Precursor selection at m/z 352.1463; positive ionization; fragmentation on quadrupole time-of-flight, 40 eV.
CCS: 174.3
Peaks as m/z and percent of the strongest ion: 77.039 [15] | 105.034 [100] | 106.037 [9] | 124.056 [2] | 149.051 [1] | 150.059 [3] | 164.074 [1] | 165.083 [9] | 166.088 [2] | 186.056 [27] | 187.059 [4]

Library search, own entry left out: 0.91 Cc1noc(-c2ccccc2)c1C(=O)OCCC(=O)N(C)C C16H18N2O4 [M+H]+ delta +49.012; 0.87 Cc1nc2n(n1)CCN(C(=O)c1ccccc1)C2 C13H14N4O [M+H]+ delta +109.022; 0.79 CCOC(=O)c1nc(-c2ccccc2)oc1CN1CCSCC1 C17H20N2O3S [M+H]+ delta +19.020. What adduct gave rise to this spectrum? [M+H]+. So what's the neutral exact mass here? 351.1383. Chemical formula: C20H18FN3O2. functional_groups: amide, aniline nitrogen, benzene ring, aryl fluoride. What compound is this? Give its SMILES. Cc1noc(-c2ccccc2)c1C(=O)N1CCN(C)c2ccc(F)cc21.
